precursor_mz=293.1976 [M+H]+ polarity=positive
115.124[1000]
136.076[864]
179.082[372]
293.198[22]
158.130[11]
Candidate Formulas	C15H24N4O2 (+1.4 ppm), C10H25ClN8 (+4.3 ppm), C14H29ClN2O2 (-4.9 ppm), C13H23F3N4 (+9.7 ppm); 10 CHNOPSFCl formulas within 10 ppm
Formula	C15H24N4O2
Rdbe	6
Groups	tertiary amine, urea, pyridine, piperazine
Smiles	C(NC(=O)N1CCN(CC)CC1)c1c(C)cc(C)[nH]c1=O
Instrument	Bruker timsTOF Pro 2
Collision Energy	20 eV
Ccs	173.4
